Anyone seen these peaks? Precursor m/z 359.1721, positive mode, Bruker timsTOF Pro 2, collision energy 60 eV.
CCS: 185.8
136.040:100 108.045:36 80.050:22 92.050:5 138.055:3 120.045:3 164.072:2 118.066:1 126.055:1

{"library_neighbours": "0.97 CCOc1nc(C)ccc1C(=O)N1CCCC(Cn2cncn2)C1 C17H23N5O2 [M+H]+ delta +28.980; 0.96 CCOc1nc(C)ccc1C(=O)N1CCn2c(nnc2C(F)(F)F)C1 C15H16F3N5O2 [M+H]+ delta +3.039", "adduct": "[M+H]+", "formula": "C18H22N4O4", "smiles": "c1(OCC)nc(C)ccc1C(=O)N1CC2COCC2(c2nnc(C)o2)C1"}
